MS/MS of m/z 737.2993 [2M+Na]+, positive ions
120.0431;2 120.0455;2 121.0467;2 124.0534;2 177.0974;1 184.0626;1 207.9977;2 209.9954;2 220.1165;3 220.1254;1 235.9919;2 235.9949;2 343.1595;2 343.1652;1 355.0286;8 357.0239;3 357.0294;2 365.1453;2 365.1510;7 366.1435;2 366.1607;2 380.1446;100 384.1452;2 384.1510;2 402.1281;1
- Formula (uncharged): C18H22F3NO3
- Groups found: carboxylic acid; amide; benzene ring; trifluoromethyl
- What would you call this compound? 2-methyl-2-phenyl-3-{[3-(trifluoromethyl)cyclohexyl]formamido}propanoic acid
- What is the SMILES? CC(CNC(=O)C1CCCC(C(F)(F)F)C1)(C(=O)O)c1ccccc1
- Instrument: Bruker timsTOF Pro 2
- Which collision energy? 60 eV
- CCS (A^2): 262.1
